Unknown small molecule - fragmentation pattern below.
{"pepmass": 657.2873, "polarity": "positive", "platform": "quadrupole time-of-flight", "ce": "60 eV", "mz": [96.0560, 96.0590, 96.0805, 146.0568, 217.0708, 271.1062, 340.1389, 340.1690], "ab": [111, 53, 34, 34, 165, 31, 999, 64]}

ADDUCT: [2M+Na]+
FORMULA: C15H19N5O3
RDBE: 9
GROUPS: amide, methoxy, pyrrolidine
SMILES: COC1CC(c2ncn[nH]2)N(C(=O)c2noc3c2CCCC3)C1
